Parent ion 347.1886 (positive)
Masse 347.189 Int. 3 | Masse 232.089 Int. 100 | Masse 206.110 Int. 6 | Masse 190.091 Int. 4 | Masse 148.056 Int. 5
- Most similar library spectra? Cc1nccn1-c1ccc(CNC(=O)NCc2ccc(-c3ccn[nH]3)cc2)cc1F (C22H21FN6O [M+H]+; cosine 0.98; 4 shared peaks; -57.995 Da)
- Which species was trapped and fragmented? [M+H]+
- Candidate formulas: C11H23FN10S (+0.4 ppm), C18H23FN4O2 (+2.4 ppm), C10H22N10O4 (-3.5 ppm), C19H32Cl2O (-4.9 ppm); 44 CHNOPSFCl formulas within 10 ppm
- Neutral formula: C18H23FN4O2
- Structure, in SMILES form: Cc1nccn1-c1ccc(CNC(=O)NC(C)C2CCCO2)cc1F
- Which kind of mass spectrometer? Bruker timsTOF Pro 2
- Energy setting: 40 eV
- Collision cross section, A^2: 190.4
